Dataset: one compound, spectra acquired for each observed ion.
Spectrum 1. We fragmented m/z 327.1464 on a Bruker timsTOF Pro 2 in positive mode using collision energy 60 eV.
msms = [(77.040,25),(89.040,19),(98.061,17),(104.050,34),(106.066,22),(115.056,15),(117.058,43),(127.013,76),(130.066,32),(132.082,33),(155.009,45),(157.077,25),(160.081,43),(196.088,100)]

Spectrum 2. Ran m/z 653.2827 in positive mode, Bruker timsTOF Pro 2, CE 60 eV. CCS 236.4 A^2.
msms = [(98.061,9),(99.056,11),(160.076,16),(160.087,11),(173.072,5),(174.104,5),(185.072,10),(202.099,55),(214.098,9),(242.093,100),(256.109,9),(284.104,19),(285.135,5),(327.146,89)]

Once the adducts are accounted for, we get 326.1391 from 327.1464 as [M+H]+; 326.1377 from 653.2827 as [2M+H]+.
{"formula": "C17H18N4O3", "fragments": "from the [2M+H]+ precursor, 327.146 C17H19N4O3+, 284.104 C15H14N3O3+, 242.093 C13H12N3O2+, 202.099 C11H12N3O+, 160.076 C10H10NO+", "smiles": "CN1CC(c2nc(C3CC(=O)N(c4ccccc4)C3)no2)CC1=O"}
